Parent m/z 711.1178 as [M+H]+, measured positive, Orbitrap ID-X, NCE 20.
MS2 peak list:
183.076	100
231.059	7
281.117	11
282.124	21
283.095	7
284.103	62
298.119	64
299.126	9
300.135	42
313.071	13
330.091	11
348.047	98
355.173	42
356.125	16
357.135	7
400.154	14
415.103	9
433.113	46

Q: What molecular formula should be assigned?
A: C31H30N6O6S4
Q: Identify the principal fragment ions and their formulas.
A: 348.047 C15H14N3O3S2+, 282.124 C16H16N3O2+, 183.076 C8H11N2O3+
Q: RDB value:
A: 20
Q: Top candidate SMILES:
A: c1ccc2c(c1)C1(n3cc(CC45SSC(CO)(C(=O)N4C)N(C)C5=O)c4ccccc43)CC34SSC(CO)(C(=O)N3C1N2)N(C)C4=O
Q: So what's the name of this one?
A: Chetomin
Q: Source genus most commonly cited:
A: Chaetomium
